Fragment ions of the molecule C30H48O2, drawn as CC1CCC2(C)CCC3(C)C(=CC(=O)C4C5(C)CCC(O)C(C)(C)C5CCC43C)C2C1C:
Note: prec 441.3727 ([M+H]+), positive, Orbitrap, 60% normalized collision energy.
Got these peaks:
mass:
69.069; 81.069; 83.085; 93.069; 95.085; 105.069; 107.085; 109.101; 119.085; 121.101; 123.116; 133.101; 135.080; 135.116; 137.132; 147.116; 149.096; 149.132; 163.111; 189.163
norm. int.:
50; 60; 24; 28; 98; 21; 71; 62; 33; 63; 41; 47; 38; 55; 26; 31; 100; 29; 22; 30
ion:
C5H9+; C6H9+; C6H11+; C7H9+; C7H11+; C8H9+; C8H11+; C8H13+; C9H11+; C9H13+; C9H15+; C10H13+; C9H11O+; C10H15+; C10H17+; C11H15+; C10H13O+; C11H17+; C11H15O+; C14H21+
